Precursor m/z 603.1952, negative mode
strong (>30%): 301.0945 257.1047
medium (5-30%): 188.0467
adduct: [2M-H]-
formula: C14H14N4O4
precursor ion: C28H27N8O8-
fragments: 301.0945 C14H13N4O4-; 257.1047 C13H13N4O2-
groups: carboxylic acid, amide, benzene ring, morpholine
smiles: O=C(O)C1COCCN1C(=O)c1cccc(-c2ncn[nH]2)c1
instrument: Bruker timsTOF Pro 2
collision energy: 40 eV
ccs: 223.7
